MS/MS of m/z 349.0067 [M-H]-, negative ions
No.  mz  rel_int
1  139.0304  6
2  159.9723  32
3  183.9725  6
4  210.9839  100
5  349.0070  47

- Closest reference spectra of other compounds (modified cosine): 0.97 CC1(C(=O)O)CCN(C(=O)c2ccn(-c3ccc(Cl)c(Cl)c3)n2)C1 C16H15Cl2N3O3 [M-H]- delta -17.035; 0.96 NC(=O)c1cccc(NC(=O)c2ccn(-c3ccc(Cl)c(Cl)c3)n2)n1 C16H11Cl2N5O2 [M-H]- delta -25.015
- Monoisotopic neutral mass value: 350.0137
- Which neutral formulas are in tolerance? C15H9Cl2FN4O (+0.7 ppm), C7H16Cl2N6O2S2 (-3.8 ppm), C17H7F4O2P (+5.7 ppm); 143 CHNOPSFCl formulas within 10 ppm
- What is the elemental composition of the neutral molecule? C15H9Cl2FN4O
- Key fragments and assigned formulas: 210.9839 C9H5Cl2N2-, 139.0304 C9H3N2-
- Which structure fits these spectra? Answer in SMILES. O=C(Nc1ccc(F)nc1)c1ccn(-c2ccc(Cl)c(Cl)c2)n1
- Instrument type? Bruker timsTOF Pro 2
- Collision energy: stepped 20/40/60 eV
- Collision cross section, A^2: 192.8
